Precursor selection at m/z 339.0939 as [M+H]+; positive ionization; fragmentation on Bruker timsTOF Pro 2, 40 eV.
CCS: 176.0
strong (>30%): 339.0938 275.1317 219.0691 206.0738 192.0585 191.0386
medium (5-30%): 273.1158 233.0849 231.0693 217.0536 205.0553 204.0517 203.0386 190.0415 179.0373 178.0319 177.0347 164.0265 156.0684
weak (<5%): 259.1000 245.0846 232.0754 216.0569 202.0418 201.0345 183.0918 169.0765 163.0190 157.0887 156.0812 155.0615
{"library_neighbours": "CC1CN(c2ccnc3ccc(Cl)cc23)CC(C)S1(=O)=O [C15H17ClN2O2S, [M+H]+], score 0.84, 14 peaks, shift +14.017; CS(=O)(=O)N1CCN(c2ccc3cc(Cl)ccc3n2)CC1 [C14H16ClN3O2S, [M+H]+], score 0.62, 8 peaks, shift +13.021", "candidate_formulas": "C24H15Cl (+1.2 ppm), C20H16FO2P (-1.7 ppm), C16H19ClN2O2S (+3.1 ppm), C14H15FN4O3S (+5.1 ppm); 100 CHNOPSFCl formulas within 10 ppm", "formula": "C16H19ClN2O2S", "precursor_ion": "C16H20ClN2O2S+", "fragments": "275.1317 C16H20ClN2+, 233.0849 C13H14ClN2+, 219.0691 C12H12ClN2+, 217.0536 C12H10ClN2+, 191.0386 C10H8ClN2+, 190.0415 C11H9ClN+, 179.0373 C9H8ClN2+, 164.0265 C9H7ClN+", "neutral_losses": "O2S (sulfur dioxide) to 275.1317", "groups": "sulfone, benzene ring, pyridine, aryl chloride", "smiles": "S1(=O)(=O)C(C)CN(c2ccnc3ccc(Cl)cc23)CC1CC"}
